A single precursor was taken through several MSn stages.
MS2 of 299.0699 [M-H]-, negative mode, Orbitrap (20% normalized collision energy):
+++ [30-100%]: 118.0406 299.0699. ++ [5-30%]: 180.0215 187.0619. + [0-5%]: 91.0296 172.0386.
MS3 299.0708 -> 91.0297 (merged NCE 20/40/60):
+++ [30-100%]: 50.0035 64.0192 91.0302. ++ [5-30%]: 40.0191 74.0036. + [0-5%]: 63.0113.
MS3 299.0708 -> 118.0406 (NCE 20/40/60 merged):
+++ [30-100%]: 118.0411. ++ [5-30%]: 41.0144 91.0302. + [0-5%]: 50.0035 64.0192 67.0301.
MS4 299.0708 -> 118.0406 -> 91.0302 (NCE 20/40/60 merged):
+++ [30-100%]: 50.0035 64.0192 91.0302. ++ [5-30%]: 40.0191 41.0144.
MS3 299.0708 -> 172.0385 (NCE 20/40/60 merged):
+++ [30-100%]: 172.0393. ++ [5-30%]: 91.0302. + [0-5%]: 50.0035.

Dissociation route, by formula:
C15H12ClN4O- -(C9H8ClNO)-> C6H4N3- -(CHN)-> C5H3N2-
C15H12ClN4O- -(C7H8Cl)-> C8H4N4O-
formula	C15H13ClN4O
smiles	CC(NC(=O)c1ccc(Cl)cc1)c1nnc2ccccn12
